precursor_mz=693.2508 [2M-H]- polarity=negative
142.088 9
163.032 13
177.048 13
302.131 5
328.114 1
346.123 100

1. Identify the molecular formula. C17H18FN3O4
2. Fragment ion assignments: 163.032 C8H4FN2O-; 142.088 C7H12NO2-
3. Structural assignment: O=C(Cn1cnc2ccc(F)cc2c1=O)NC1(C(=O)O)CCCCC1
4. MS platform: Bruker timsTOF Pro 2
5. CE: 20/40/60 eV combined
6. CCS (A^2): 256.6
